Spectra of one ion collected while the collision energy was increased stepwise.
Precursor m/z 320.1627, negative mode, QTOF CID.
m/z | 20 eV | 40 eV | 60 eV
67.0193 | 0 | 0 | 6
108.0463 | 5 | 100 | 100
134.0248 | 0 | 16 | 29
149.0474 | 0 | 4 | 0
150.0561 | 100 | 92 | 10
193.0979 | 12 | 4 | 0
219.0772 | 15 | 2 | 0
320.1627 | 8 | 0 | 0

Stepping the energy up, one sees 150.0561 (C8H8NO2-) lose its lead to 108.0463 (C6H6NO-).
In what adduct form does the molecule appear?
[M-H]-
Q: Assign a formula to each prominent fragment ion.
219.0772 C11H11N2O3-, 193.0979 C10H13N2O2-, 150.0561 C8H8NO2-, 134.0248 C7H4NO2-, 108.0463 C6H6NO-
Which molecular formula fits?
C16H23N3O4
Identify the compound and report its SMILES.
CC(=O)Nc1cccc(OCCNC(=O)NC2CCOCC2)c1
What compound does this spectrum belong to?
N-[3-(2-{[(oxan-4-yl)carbamoyl]amino}ethoxy)phenyl]acetamide
